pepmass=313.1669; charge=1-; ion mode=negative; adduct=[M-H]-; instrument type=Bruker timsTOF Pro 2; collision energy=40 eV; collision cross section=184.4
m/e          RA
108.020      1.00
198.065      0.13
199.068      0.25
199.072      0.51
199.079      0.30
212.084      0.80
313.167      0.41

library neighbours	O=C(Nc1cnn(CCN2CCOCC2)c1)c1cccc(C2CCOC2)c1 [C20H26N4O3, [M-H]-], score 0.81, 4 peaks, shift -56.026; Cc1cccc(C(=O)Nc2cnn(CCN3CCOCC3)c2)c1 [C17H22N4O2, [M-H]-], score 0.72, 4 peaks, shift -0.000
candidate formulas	C17H22N4O2 (-0.3 ppm), C14H26ClF3N2 (+1.6 ppm), C11H28Cl2N6 (-3.4 ppm); 29 CHNOPSFCl formulas within 10 ppm
formula	C17H22N4O2
precursor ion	C17H21N4O2-
name	2-methyl-N-{1-[2-(morpholin-4-yl)ethyl]-1H-pyrazol-4-yl}benzamide
smiles	Cc1ccccc1C(=O)Nc1cnn(CCN2CCOCC2)c1
